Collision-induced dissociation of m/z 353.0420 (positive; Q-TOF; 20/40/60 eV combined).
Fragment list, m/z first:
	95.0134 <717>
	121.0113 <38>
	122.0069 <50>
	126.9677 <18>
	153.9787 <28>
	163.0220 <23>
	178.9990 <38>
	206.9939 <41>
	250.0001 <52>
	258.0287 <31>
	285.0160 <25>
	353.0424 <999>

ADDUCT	[M+H]+
FORMULA	C18H12N2O2S2
GROUPS	amide; benzene ring; furan; thiophene; thiazole
SMILES	O=C(Nc1sc(-c2ccccc2)nc1-c1cccs1)c1ccco1
